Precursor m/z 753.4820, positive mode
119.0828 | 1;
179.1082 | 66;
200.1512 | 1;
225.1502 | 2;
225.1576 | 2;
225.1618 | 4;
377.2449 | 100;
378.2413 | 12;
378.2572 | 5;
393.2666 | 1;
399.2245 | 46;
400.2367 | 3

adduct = [2M+H]+
neutral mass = 376.2362
formula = C21H32N2O4
groups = amide; methoxy; tertiary amine; benzene ring; morpholine
smiles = CC(NC(=O)CN1CCOC2(CCCC2)C1)c1cc(OC)c(OC)cc1C
name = N-[1-(4,5-dimethoxy-2-methylphenyl)ethyl]-2-{6-oxa-9-azaspiro[4.5]decan-9-yl}acetamide
instrument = Bruker timsTOF Pro 2
collision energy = 20/40/60 eV combined
